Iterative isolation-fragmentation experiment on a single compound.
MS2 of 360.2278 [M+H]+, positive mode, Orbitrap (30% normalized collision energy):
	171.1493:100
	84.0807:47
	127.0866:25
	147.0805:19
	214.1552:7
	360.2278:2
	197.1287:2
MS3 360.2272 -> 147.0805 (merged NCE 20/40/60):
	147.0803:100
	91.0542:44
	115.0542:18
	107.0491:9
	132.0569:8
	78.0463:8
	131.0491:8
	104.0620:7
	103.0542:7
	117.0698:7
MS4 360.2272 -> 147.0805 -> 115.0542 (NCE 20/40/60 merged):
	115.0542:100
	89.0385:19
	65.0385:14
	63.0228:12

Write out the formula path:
C20H30N3O3+ -(C10H19N3O2)-> C10H11O+ -(CH4O)-> C9H7+
Formula: C20H29N3O3
Smiles: COc1cccc2c1CCC2NC(=O)N1CCCC1CN1CCOCC1
